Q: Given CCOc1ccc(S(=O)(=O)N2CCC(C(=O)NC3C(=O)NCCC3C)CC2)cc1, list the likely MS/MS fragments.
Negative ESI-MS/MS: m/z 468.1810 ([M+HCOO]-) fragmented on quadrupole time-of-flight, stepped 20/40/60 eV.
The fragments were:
107.038 (rel. int. 3) = C6H5NO-;
170.999 (rel. int. 13);
185.029 (rel. int. 21) = C8H9O3S-;
200.039 (rel. int. 40) = C8H10NO3S-;
422.176 (rel. int. 100) = C20H28N3O5S-
Ion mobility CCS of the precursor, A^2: 201.7
